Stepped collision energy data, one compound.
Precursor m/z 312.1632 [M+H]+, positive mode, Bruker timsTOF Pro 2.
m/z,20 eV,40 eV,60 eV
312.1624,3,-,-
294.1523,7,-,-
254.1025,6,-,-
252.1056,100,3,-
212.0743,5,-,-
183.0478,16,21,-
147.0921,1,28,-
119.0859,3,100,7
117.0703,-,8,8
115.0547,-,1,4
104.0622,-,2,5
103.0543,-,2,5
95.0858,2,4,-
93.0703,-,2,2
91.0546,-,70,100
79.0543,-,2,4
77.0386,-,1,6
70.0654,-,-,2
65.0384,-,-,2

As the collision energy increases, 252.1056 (C13H18NO2S+) gives way to 91.0546 (C7H7+) as the dominant ion.
- For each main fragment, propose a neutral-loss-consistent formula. 252.1056 C13H18NO2S+, 183.0478 C9H11O2S+, 119.0859 C9H11+, 91.0546 C7H7+
- What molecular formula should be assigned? C16H25NO3S
- What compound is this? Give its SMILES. CCCc1ccc(S(=O)(=O)N2CCCC2CC(C)O)cc1
